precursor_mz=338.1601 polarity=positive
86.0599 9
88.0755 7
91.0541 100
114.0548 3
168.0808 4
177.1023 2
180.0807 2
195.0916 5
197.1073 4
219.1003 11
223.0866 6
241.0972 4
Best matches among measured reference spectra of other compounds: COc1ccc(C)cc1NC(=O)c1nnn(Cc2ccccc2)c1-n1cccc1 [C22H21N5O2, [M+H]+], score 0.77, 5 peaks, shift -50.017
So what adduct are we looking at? [M+H]+
Formula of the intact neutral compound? C18H19N5O2
Elemental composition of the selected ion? C18H20N5O2+
MS2 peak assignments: 114.0548 C5H8NO2+, 91.0541 C7H7+, 88.0755 C4H10NO+, 86.0599 C4H8NO+
Are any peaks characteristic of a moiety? 91.0541 = benzyl/tropylium
Structure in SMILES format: c1(C(=O)N2CCOCC2)nnn(Cc2ccccc2)c1-n1cccc1
Instrument: Orbitrap ID-X
Energy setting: 30% (normalized)
